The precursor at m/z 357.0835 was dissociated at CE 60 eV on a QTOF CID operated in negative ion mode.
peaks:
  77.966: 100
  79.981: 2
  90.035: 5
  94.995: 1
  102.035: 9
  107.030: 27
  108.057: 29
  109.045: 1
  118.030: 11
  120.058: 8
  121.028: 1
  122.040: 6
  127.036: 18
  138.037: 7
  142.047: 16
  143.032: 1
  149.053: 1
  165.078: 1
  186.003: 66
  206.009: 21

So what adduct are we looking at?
[M-H]-
Give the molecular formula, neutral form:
C14H16F2N4O3S
Give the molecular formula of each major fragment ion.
206.009 C7H6F2NO2S-; 186.003 C7H5FNO2S-; 127.036 C7H5F2-; 108.057 C5H6N3-; 107.030 C7H4F-; 77.966 NO2S-
Detected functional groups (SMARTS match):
sulfonamide, benzene ring, aryl fluoride
Tentative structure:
[nH]1ncnc1C1OCCC1CNS(=O)(=O)c1cc(C)c(F)cc1F
